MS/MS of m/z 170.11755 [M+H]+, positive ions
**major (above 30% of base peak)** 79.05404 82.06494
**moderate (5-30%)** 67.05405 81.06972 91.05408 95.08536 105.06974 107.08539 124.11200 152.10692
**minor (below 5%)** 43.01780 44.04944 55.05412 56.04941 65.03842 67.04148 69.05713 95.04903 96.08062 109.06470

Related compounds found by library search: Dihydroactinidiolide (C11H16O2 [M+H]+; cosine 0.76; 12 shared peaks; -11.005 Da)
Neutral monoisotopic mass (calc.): 169.1103
Possible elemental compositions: C9H15NO2 (0.0 ppm)
Proposed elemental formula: C9H15NO2
Major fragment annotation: 124.11200 C8H14N+; 107.08539 C8H11+; 82.06494 C5H8N+; 81.06972 C6H9+; 79.05404 C6H7+
Observed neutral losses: CH2O2 (formic acid (or H2O + CO)) to 124.11200
Which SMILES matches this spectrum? O=C(O)C1CCC2CCNC2C1
Instrument: Orbitrap ID-X
Energy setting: 60% (normalized)
